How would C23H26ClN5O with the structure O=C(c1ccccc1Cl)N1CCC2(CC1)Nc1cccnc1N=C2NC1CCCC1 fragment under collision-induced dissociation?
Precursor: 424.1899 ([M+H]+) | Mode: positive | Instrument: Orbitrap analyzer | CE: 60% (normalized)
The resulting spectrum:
strong (>30%): 138.994 [C7H4ClO+] 174.102 [C10H12N3+]
medium (5-30%): 109.063 146.071 [C8H8N3+] 172.087 [C10H10N3+] 173.082 [C9H9N4+] 184.087 [C11H10N3+] 201.113 [C11H13N4+]
weak (<5%): 56.049 [C3H6N+] 69.069 [C5H9+] 120.055 [C6H6N3+] 157.076 [C10H9N2+] 162.102 [C9H12N3+] 241.145 [C14H17N4+] 269.176 [C16H21N4+]
